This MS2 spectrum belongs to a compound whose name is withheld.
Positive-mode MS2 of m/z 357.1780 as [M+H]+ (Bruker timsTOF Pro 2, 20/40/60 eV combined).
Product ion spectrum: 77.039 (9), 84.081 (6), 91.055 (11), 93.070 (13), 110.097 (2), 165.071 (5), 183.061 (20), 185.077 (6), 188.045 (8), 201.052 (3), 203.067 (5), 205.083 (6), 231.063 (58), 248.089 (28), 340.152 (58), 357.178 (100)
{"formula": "C21H22F2N2O", "smiles": "Cc1cc(F)ccc1-c1ccc(C(=O)NC2CC3CCC(C2)N3)cc1F"}
